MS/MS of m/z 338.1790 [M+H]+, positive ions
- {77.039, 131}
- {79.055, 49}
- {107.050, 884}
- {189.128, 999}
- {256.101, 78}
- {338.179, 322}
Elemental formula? C18H27NO3S. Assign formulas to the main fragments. 189.128 C13H17O+, 107.050 C7H7O+, 77.039 C6H5+. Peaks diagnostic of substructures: 77.039 = phenyl. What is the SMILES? O=S1(=O)CCCC(NCc2cccc(OC3CCCCC3)c2)C1. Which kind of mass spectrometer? Bruker timsTOF Pro 2. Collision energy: 20/40/60 eV combined. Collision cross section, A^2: 191.4.
